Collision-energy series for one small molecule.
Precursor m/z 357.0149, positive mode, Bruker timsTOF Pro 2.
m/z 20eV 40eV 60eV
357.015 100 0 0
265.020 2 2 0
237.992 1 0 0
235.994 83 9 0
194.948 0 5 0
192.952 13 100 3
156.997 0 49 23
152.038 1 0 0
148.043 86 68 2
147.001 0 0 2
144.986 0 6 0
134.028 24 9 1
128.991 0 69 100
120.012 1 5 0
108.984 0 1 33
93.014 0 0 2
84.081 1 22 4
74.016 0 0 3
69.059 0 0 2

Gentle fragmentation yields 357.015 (C11H15ClFN2O4S2+) as the main ion, while stronger fragmentation makes 128.991 (C6H3ClF+) the main ion.
Ionized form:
[M+H]+
Propose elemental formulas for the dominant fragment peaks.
235.994 C8H8ClFNO2S+, 148.043 C5H10NO2S+, 134.028 C4H8NO2S+, 128.991 C6H3ClF+, 108.984 C6H2Cl+, 84.081 C5H10N+
Elemental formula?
C11H14ClFN2O4S2
Proposed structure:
O=S(=O)(NCCN1CCCS1(=O)=O)c1cccc(Cl)c1F
